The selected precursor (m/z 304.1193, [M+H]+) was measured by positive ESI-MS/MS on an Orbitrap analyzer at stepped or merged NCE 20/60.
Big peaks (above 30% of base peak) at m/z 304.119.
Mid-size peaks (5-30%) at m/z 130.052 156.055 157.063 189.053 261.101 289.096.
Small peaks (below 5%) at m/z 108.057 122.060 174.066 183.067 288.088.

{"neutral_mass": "303.1120", "fragments": "289.096 C16H11N5O+, 288.088 C16H10N5O+", "formula": "C17H13N5O", "rdbe": "14", "smiles": "COc1ccc(-c2nc3nccc(-c4cccnc4)n3n2)cc1"}
